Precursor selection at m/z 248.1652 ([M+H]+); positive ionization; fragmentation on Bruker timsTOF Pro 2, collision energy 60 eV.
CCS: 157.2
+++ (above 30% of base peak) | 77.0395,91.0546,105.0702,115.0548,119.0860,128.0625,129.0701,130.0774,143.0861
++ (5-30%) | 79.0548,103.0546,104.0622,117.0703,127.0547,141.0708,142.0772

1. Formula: C15H21NO2
2. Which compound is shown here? 2-[2-(2,3-dimethylphenyl)piperidin-1-yl]acetic acid
3. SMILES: Cc1cccc(C2CCCCN2CC(=O)O)c1C
